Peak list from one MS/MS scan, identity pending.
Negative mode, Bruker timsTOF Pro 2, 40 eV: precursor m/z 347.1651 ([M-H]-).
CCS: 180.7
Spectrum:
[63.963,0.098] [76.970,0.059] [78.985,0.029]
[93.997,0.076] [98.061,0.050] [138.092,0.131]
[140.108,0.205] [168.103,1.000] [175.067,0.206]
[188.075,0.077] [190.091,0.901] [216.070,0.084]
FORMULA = C15H28N2O5S
SMILES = C(C(=O)N1CC(OC)CC1CO)S(=O)(=O)NC1CCC(C)CC1
